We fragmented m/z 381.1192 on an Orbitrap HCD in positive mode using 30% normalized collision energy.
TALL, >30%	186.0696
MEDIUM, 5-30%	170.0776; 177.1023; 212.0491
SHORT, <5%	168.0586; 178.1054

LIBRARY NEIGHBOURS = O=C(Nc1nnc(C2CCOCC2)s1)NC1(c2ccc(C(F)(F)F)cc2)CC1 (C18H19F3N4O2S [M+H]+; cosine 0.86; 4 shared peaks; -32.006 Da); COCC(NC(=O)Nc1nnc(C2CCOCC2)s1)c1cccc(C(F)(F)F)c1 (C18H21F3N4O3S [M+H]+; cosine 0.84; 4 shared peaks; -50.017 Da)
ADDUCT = [M+H]+
FORMULA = C17H18F2N4O2S
FRAGMENTS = 212.0491 C8H10N3O2S+, 186.0696 C7H12N3OS+, 170.0776 C9H10F2N+, 168.0586 C7H10N3S+
SMILES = O=C(Nc1nnc(C2CCOCC2)s1)NC1CC1c1c(F)cccc1F
